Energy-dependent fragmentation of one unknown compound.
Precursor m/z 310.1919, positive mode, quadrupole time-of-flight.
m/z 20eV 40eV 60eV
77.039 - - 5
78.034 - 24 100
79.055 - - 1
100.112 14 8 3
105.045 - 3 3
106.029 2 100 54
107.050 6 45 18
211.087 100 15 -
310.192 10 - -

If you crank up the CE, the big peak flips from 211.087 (C13H11N2O+) to 78.034 (C5H4N+).
- which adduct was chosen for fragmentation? [M+H]+
- For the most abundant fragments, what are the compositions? 211.087 C13H11N2O+, 106.029 C6H4NO+, 100.112 C6H14N+, 78.034 C5H4N+
- Which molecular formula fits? C19H23N3O
- Annotation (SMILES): CC1CCCCN1Cc1ccc(NC(=O)c2ccncc2)cc1
- Name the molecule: N-{4-[(2-methylpiperidin-1-yl)methyl]phenyl}pyridine-4-carboxamide
